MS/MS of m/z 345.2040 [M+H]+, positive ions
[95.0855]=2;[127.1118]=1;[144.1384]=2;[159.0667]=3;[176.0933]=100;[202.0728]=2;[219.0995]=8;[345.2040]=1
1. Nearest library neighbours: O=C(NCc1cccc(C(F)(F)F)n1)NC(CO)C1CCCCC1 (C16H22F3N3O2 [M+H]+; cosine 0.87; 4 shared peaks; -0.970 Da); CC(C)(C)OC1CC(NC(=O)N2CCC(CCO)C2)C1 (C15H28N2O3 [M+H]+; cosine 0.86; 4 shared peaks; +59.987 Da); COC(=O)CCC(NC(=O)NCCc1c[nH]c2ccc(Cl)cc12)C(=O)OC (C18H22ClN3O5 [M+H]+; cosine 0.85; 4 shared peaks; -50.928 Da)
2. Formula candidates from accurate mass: C12H27F3N6S (-0.8 ppm), C17H24N6O2 (+1.9 ppm), C16H28F4O3 (-2.1 ppm), C14H28ClF3N4 (+3.7 ppm); 16 CHNOPSFCl formulas within 5 ppm
3. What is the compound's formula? C17H24N6O2
4. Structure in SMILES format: COCCC1(NC(=O)NCc2nc(-c3ccccn3)n[nH]2)CCCC1
5. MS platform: Orbitrap ID-X
6. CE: NCE 15%
